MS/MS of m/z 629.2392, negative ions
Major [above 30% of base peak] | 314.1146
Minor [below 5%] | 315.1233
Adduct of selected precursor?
[2M-H]-
Neutral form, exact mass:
315.1219
Based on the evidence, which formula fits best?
C16H17N3O4
Which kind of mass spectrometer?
Bruker timsTOF Pro 2
CE:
20 eV
CCS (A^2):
246.0
